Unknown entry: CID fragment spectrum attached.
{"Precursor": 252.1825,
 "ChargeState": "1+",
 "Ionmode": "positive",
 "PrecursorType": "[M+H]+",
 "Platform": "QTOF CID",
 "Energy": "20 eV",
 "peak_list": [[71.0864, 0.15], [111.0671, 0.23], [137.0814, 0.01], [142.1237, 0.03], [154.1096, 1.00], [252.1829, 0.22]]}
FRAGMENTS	154.1096 C6H12N5+, 111.0671 C4H7N4+, 71.0864 C5H11+
FORMULA	C12H21N5O
GROUPS	amide
NAME	N-[1-(1-cyclopropyl-1H-1,2,3,4-tetrazol-5-yl)ethyl]-2,2-dimethylbutanamide
SMILES	CCC(C)(C)C(=O)NC(C)c1nnnn1C1CC1
